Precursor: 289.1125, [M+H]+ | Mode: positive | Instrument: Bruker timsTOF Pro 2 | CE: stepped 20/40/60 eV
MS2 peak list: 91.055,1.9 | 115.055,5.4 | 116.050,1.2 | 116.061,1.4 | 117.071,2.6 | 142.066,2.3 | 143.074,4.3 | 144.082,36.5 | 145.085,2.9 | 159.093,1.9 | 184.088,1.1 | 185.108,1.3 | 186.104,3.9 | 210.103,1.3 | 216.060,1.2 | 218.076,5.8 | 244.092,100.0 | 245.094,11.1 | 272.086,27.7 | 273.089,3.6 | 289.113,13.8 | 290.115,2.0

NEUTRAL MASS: 288.1045
PRECURSOR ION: C14H17N4OS+
NEUTRAL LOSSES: H3N (ammonia) to 272.086, CH3NO (formamide (or NH3 + CO)) to 244.092
FORMULA: C14H16N4OS
NAME: 2-{[5-(2,3-dihydro-1H-inden-5-yl)-1H-1,2,4-triazol-3-yl]sulfanyl}propanamide
SMILES: O=C(N)C(C)Sc1n[nH]c(-c2ccc3c(c2)CCC3)n1
